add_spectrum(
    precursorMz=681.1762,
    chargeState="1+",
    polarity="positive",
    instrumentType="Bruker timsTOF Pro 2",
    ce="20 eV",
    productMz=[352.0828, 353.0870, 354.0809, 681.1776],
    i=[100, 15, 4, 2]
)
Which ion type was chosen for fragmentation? [2M+Na]+
Computed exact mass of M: 329.0931
Neutral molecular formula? C17H16ClN3O2
What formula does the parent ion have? C34H32Cl2N6NaO4+
